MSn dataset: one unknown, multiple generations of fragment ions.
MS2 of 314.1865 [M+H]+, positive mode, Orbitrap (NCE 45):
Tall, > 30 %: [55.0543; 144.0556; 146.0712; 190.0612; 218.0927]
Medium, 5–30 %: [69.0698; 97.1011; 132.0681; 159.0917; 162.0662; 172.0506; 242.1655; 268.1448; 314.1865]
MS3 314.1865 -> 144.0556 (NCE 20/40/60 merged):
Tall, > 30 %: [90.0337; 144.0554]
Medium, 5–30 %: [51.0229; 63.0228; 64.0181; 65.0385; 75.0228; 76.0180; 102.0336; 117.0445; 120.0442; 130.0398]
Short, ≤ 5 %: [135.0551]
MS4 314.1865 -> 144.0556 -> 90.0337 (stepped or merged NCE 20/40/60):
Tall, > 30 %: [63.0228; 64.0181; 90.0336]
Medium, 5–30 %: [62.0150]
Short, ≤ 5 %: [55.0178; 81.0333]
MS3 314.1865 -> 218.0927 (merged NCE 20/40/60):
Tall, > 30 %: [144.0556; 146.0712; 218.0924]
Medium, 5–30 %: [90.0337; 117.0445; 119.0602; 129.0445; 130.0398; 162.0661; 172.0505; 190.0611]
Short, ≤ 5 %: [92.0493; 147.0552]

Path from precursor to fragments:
C18H24N3O2+ -(C10H18O2)-> C8H6N3+ -(C2H2N2)-> C6H4N+
C18H24N3O2+ -(C7H12)-> C11H12N3O2+
Formula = C18H23N3O2
Smiles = CCOC(=O)c1nc2ccccc2nc1NC1CCC(C)CC1
